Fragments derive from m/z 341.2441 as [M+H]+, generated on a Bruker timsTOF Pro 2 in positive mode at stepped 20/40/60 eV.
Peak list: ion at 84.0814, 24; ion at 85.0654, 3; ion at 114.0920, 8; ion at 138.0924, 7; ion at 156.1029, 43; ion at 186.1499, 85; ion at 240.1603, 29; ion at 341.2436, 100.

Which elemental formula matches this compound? C18H32N2O4. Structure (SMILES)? CC(C)(C)C(=O)NCCC(=O)N1CCC(OCC2CCCO2)CC1.
